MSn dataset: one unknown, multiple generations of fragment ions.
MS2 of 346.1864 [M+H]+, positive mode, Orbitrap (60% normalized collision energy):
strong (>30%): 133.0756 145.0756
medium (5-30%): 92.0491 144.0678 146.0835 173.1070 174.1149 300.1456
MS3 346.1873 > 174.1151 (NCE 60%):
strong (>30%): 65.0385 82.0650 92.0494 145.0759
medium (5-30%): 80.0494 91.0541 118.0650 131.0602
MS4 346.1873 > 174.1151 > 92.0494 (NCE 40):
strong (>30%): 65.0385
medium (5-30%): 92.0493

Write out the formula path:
C17H24N5O3+ -(C6H10N3O3)-> C11H14N2+ -(C5H8N)-> C6H6N+
{"formula": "C17H23N5O3", "smiles": "COc1cc(OC)nc(NCc2ccnc(N3CCCC(O)C3)c2)n1"}
